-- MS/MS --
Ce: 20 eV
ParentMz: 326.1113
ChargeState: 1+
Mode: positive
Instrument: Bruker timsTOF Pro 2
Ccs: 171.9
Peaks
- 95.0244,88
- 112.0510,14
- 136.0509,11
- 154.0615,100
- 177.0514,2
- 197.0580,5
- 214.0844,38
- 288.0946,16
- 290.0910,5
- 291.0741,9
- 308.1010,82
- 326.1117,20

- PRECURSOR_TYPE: [M+H]+
- Exact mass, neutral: 325.1038
- What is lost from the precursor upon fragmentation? H2O (water) to 308.1010
- What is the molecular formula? C15H14F3N3O2
- What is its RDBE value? 9
- functional_groups: amide, alcohol, benzene ring, pyrrolidine, pyrazole, trifluoromethyl
- What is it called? 1-(1H-pyrazole-3-carbonyl)-5-[4-(trifluoromethyl)phenyl]pyrrolidin-3-ol
- 2D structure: O=C(c1cc[nH]n1)N1CC(O)CC1c1ccc(C(F)(F)F)cc1
